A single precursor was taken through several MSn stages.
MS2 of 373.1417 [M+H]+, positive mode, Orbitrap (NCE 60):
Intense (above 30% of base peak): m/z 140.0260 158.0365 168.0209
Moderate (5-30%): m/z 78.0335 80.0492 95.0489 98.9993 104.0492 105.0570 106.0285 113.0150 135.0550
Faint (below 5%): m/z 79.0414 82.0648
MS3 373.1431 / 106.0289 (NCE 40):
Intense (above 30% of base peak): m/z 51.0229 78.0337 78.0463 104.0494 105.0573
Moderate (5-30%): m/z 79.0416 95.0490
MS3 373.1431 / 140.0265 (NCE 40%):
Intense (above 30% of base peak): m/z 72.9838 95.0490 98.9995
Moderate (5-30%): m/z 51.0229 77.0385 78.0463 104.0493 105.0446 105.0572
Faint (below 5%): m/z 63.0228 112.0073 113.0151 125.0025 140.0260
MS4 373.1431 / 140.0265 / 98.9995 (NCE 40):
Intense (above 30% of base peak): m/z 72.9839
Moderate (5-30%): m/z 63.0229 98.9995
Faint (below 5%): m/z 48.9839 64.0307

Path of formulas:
C19H22ClN4O2+, minus C13H18ClN3O gives C6H4NO+
C19H22ClN4O2+, minus C12H15N3O2 gives C7H7ClN+, minus C2H3N gives C5H4Cl+
{"formula": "C19H21ClN4O2", "smiles": "CNc1ccc(Cl)c(C(=O)NC2CCN(C(=O)c3ccncc3)CC2)c1"}
